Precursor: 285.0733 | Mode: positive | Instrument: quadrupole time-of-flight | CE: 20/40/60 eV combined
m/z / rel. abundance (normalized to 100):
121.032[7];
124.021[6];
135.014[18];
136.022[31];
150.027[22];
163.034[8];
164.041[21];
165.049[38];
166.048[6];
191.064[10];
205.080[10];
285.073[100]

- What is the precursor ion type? [M+H]+
- Which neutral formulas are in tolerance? C14H11F3O3 (0.0 ppm), C12H16N2O2S2 (+2.5 ppm), C9H14F2N2O4S (+6.3 ppm); 46 CHNOPSFCl formulas within 10 ppm
- Predicted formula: C12H16N2O2S2
- Main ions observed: 165.049 C8H9N2S+, 164.041 C8H8N2S+, 136.022 C7H6NS+
- Give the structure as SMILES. CC(CS(C)(=O)=O)N(C)c1nc2ccccc2s1
